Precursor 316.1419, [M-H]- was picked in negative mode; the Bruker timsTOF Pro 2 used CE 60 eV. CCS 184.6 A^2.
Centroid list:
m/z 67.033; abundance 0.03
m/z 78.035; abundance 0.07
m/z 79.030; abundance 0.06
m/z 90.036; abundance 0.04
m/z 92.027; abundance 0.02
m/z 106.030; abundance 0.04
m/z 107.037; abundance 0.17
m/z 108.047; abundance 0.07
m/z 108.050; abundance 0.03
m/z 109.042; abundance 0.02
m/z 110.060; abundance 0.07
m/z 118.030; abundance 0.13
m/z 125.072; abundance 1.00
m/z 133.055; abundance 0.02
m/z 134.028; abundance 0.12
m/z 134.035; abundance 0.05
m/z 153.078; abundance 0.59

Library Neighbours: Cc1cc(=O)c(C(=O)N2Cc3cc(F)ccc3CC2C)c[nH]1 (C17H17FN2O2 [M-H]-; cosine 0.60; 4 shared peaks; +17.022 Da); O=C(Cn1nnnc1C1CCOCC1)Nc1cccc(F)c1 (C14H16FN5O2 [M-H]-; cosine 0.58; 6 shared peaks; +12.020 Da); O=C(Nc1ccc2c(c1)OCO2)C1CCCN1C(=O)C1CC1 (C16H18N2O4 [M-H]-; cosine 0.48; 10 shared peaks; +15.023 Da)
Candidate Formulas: C15H19N5O3 (+1.2 ppm), C10H20ClN9O (+3.9 ppm), C14H24ClN3O3 (-4.5 ppm); 31 CHNOPSFCl formulas within 10 ppm
Formula: C15H19N5O3
Fragments: 134.028 C7H4NO2-, 118.030 C7H4NO-, 108.047 C6H6NO-, 107.037 C4H3N4-, 78.035 C5H4N-
Smiles: COc1ccc(NC(=O)Cn2nnnc2C2CCOCC2)cc1
